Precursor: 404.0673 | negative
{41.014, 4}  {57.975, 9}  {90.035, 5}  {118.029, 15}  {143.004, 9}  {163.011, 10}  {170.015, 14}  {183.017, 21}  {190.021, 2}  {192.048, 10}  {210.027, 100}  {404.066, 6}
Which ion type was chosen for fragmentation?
[M-H]-
What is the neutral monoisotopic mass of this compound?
405.0759
Elemental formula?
C19H14F3N3O2S
Functional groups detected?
lactam; phenol; aniline nitrogen; nitrile; benzene ring; trifluoromethyl
Translate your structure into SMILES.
CC1(C)C(=O)N(c2ccc(C#N)c(C(F)(F)F)c2)C(=S)N1c1ccc(O)cc1
MS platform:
Orbitrap ID-X, MSn scans merged into one pseudo-MS2
Which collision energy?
stepped or merged NCE 20/30/40/60
